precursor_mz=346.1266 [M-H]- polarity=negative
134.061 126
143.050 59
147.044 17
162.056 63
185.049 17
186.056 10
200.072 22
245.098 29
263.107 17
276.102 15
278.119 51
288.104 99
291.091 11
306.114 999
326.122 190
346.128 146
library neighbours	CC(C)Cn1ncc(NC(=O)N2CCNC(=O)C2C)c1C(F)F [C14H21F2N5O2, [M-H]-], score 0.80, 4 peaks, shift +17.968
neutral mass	347.1333
candidate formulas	C14H17N7O4 (-0.9 ppm), C19H19F2NO3 (+1.7 ppm), C17H19ClFN5 (+7.4 ppm), C9H23ClFN7O2S (+9.3 ppm); 65 CHNOPSFCl formulas within 10 ppm
formula	C19H19F2NO3
groups	amide, alcohol, benzene ring
smiles	O=C(NCc1ccccc1CO)C1Cc2ccccc2OC1C(F)F
instrument	Bruker timsTOF Pro 2
collision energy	20 eV
ccs	180.2
